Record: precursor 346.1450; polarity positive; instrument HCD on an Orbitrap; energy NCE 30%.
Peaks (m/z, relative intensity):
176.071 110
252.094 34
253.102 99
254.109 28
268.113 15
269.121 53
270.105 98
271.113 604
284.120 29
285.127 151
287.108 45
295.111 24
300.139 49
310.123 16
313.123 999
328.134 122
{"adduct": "[M+H]+", "neutral_losses": "H2O (water) to 328.134", "formula": "C22H19NO3", "name": "HDAC8-IN-1", "smiles": "c1ccc(-c2ccc(-c3cc(OC)ccc3C=CC(=O)NO)cc2)cc1"}
